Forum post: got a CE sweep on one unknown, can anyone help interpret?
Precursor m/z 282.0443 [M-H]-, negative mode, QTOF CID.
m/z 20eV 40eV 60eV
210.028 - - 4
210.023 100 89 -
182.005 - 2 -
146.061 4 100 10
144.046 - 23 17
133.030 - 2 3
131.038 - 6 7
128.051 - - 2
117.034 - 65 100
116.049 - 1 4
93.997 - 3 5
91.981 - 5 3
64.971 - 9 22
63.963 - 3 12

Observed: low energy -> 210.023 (C9H8NO3S-) base peak; high energy -> 117.034 (C8H5O-) base peak.
1. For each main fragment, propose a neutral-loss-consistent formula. 210.023 C9H8NO3S-; 117.034 C8H5O-; 64.971 HO2S-; 63.963 O2S-
2. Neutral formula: C12H13NO5S
3. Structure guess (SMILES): CN(CCC(=O)O)S(=O)(=O)c1cccc2ccoc12
4. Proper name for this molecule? 3-(N-methyl-1-benzofuran-7-sulfonamido)propanoic acid
